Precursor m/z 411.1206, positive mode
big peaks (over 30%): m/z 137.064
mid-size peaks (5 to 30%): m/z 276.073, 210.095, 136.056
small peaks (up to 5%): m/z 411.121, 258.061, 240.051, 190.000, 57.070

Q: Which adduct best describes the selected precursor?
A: [M+H]+
Q: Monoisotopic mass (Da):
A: 410.1134
Q: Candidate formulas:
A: C19H23FN2O3S2 (-0.2 ppm), C17H25F2O5PS (+1.2 ppm), C15H26ClF3O5S (-2.0 ppm), C13H26Cl2F2N4O2S (+2.8 ppm), C12H20F2N8O2S2 (+3.5 ppm); 110 CHNOPSFCl formulas within 5 ppm
Q: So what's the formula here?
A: C19H23FN2O3S2
Q: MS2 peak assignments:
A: 276.073 C11H18NO3S2+; 210.095 C11H16NOS+; 136.056 C8H7FN+
Q: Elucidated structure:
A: CC(C)(C)C(=O)NCCc1ccc(S(=O)(=O)N2CCc3cc(F)ccc32)s1
Q: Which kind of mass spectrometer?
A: Orbitrap ID-X
Q: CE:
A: NCE 15%
